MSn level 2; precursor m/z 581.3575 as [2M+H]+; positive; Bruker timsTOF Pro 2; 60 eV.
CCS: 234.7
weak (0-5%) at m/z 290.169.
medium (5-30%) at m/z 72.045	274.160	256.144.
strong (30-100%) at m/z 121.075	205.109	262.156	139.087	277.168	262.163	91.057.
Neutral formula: C15H22N4O2. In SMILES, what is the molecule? CN(C)c1ccnc(C(=O)NCC2CCC3(CNC3)O2)c1. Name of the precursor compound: 4-(dimethylamino)-N-({5-oxa-2-azaspiro[3.4]octan-6-yl}methyl)pyridine-2-carboxamide.
